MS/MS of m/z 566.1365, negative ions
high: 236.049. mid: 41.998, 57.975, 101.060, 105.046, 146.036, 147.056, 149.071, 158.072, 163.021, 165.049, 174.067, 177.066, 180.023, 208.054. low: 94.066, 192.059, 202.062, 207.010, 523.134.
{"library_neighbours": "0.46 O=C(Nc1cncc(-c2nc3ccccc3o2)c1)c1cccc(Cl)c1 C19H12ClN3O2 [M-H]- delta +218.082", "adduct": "[M-H]-", "formula": "C23H29N5O8S2", "rdbe": "12", "class": "Lactams / Beta lactams", "name": "Cefcapene pivoxil", "smiles": "CCC=C(C(=O)NC1C(=O)N2C(C(=O)OCOC(=O)C(C)(C)C)=C(COC(N)=O)CSC12)c1csc(N)n1", "instrument": "Orbitrap ID-X, MSn scans merged into one pseudo-MS2", "collision_energy": "merged NCE 15/20/40/60"}
